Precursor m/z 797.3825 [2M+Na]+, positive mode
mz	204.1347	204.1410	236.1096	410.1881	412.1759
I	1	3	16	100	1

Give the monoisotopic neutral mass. 387.1980
What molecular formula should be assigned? C21H29N3O2S
Candidate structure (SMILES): CCn1c(SC(C)C(=O)NC2CCCC(C)C2C)nc2ccccc2c1=O
Instrument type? Bruker timsTOF Pro 2
Collision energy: 60 eV
Collision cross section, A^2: 278.8
